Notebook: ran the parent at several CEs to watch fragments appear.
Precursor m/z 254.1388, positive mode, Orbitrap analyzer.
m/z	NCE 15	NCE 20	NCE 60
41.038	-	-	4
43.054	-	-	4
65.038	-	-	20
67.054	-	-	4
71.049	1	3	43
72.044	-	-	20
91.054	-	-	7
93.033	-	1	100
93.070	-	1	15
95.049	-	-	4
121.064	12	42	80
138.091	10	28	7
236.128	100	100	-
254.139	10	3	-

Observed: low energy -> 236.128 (C13H18NO3+) base peak; high energy -> 93.033 (C6H5O+) base peak.
1. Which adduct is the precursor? [M+H]+
2. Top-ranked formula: C13H19NO4
3. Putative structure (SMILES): OC(=O)C1C2CCC(C2)C1NC(=O)C1CCCO1
